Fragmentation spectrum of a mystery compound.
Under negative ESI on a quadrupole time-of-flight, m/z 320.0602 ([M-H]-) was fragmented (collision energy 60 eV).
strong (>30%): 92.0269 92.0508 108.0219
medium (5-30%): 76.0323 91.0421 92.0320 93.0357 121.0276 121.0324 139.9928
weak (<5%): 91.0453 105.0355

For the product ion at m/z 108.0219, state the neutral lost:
C9H10NO3S
Suggest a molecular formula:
C15H15NO5S
Ring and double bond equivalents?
9
What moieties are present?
carboxylic acid, aniline nitrogen, sulfonamide, benzene ring
Molecular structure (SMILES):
CCOc1ccc(S(=O)(=O)Nc2ccccc2)cc1C(=O)O
